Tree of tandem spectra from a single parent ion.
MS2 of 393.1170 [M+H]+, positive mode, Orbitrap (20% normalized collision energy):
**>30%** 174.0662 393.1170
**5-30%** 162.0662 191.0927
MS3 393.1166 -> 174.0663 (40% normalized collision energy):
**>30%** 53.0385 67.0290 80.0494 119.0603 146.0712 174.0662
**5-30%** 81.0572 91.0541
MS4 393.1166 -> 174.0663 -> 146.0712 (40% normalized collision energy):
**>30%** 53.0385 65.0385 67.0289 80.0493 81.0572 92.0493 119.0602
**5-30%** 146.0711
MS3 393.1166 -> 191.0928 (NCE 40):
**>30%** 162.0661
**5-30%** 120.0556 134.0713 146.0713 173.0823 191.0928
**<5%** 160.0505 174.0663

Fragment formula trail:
C18H16F3N4O3+ -(C9H8F3NO2)-> C9H8N3O+ -(CO)-> C8H8N3+
C18H16F3N4O3+ -(C9H5F3O2)-> C9H11N4O+
FORMULA: C18H15F3N4O3
SMILES: O=C(Cc1ccc(OC(F)(F)F)cc1)N1CCc2nc3cc[nH]n3c(=O)c2C1
